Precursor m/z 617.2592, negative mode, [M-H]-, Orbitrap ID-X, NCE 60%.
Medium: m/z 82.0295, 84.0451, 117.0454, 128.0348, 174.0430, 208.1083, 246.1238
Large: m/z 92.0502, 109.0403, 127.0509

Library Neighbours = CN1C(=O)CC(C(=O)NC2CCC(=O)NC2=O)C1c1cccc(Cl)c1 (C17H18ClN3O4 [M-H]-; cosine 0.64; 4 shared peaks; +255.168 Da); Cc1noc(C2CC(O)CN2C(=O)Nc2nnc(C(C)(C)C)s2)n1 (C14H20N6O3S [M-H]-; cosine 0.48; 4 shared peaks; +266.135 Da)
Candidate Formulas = C29H46Cl2FN4O3P (-0.6 ppm), C37H41ClF2N2S (+2.9 ppm), C31H46ClF2O6P (-3.9 ppm), C33H38N4O8 (-4.0 ppm), C33H40ClN6O2P (+4.2 ppm); 334 CHNOPSFCl formulas within 5 ppm
Formula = C33H38N4O8
Smiles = O=C(CCC(NC(=O)OCc1ccccc1)C(=O)O)NCCCCC(NC(=O)OCc1ccccc1)C(=O)Nc1ccccc1
